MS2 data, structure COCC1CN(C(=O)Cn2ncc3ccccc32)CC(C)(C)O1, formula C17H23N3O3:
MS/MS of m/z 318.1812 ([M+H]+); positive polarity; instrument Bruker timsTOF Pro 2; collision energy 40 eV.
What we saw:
  77.0393 [5] C6H5+
  84.0815 [4] C5H10N+
  98.0972 [2] C6H12N+
  103.0554 [15]
  104.0519 [7] C7H6N+
  110.0971 [2] C7H12N+
  131.0610 [100] C8H7N2+
  185.1081 [5]
Collision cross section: 178.3
